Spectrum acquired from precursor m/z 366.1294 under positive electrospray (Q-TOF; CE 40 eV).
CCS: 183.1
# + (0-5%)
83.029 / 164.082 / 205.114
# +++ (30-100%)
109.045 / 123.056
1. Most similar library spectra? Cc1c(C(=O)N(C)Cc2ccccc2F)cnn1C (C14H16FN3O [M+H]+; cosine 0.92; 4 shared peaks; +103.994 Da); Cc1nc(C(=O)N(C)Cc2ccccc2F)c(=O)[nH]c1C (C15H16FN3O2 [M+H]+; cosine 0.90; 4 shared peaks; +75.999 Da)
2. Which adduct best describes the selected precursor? [M+H]+
3. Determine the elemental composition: C17H20FN3O3S
4. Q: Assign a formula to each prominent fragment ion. 123.056 C6H7N2O+, 109.045 C7H6F+
5. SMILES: Cc1cc(C(=O)N(Cc2ccccc2F)C2CCS(=O)(=O)C2)n(C)n1
